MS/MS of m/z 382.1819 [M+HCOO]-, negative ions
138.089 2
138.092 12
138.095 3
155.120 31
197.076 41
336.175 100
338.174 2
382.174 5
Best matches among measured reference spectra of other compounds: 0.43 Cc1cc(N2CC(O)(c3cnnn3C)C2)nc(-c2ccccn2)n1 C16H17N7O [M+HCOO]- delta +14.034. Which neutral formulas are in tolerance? C14H28FN3O3S (+0.5 ppm), C17H27N3O2S (+3.9 ppm), C12H28ClN7S (+6.4 ppm); 27 CHNOPSFCl formulas within 10 ppm. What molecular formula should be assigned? C17H27N3O2S. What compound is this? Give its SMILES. CC(C)(CNC(=O)NCCC(=O)NC1CCCC1)c1cccs1. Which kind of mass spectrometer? Bruker timsTOF Pro 2. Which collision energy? 20 eV. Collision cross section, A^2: 193.6.
